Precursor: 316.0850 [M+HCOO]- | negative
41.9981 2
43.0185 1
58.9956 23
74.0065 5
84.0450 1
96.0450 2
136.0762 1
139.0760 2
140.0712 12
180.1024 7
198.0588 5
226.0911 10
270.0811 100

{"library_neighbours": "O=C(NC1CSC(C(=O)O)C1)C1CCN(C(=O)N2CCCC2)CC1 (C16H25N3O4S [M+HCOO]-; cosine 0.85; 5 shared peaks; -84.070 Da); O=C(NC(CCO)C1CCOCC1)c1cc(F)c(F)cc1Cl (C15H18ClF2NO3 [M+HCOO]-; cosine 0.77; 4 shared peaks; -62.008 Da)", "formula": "C12H17NO4S", "fragments": "198.0588 C9H12NO2S-; 180.1024 C10H14NO2-; 140.0712 C7H10NO2-; 74.0065 C2H4NS-; 58.9956 C2H3S-", "diagnostic_ions": "41.9981 = cyanate", "groups": "carboxylic acid; amide; thioether", "smiles": "O=C(O)C1CC(NC(=O)C2CC3CCC2O3)CS1", "instrument": "Orbitrap ID-X", "collision_energy": "merged NCE 15/20/60"}
